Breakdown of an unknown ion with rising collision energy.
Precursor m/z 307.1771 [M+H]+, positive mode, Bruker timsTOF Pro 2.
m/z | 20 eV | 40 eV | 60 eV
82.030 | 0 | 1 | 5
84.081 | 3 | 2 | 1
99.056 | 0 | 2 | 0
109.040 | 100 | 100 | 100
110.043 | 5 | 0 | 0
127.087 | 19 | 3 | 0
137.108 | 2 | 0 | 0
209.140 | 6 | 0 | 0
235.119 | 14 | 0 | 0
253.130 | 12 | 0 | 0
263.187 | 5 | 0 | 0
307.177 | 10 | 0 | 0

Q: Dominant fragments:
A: 253.130 C11H17N4O3+, 235.119 C11H15N4O2+, 127.087 C6H11N2O+, 109.040 C5H5N2O+
Q: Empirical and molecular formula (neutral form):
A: C15H22N4O3
Q: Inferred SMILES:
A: Cn1cc(C(=O)NC2CCN(C(=O)OCC3CC3)CC2)cn1
